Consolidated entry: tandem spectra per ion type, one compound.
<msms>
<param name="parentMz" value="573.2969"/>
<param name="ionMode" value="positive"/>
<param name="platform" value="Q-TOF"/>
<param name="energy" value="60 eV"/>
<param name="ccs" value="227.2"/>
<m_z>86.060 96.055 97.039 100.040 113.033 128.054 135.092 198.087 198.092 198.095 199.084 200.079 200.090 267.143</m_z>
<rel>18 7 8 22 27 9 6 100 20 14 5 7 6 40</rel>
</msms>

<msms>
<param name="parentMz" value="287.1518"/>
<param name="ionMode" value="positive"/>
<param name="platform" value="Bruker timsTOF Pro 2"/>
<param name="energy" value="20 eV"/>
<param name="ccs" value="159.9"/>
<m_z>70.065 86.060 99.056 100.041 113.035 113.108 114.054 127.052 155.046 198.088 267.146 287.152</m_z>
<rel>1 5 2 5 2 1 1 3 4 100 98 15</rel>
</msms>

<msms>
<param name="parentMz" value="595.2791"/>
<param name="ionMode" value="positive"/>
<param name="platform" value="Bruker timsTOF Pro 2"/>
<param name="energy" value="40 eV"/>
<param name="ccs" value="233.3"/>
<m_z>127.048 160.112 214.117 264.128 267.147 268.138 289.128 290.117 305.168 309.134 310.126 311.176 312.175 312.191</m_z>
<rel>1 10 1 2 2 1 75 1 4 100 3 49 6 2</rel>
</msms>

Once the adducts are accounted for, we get 286.1448 from 573.2969 as [2M+H]+, 286.1445 from 287.1518 as [M+H]+, 286.1449 from 595.2791 as [2M+Na]+.
1. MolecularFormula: C12H19FN4O3
2. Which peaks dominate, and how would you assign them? from the [2M+Na]+ precursor, 309.134 C12H19FN4NaO3+
3. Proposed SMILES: Cc1noc(COCC(=O)N2CCNCC(C)(F)C2)n1
4. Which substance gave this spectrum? 1-(6-fluoro-6-methyl-1,4-diazepan-1-yl)-2-[(3-methyl-1,2,4-oxadiazol-5-yl)methoxy]ethan-1-one
